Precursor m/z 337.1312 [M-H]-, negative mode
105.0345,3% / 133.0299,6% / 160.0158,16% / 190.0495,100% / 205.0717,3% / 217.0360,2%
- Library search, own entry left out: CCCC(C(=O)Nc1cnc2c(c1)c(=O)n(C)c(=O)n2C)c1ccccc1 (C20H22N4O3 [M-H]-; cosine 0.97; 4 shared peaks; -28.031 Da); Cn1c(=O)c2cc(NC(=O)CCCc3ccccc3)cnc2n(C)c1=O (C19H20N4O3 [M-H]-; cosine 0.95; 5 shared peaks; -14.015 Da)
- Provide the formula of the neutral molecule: C18H18N4O3
- What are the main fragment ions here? 205.0717 C9H9N4O2-
- Structure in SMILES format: CC(C(=O)Nc1cnc2c(c1)c(=O)n(C)c(=O)n2C)c1ccccc1
- Compound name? N-{1,3-dimethyl-2,4-dioxo-1H,2H,3H,4H-pyrido[2,3-d]pyrimidin-6-yl}-2-phenylpropanamide
- Instrument: Bruker timsTOF Pro 2
- CE: 60 eV
- Collision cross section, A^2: 187.3
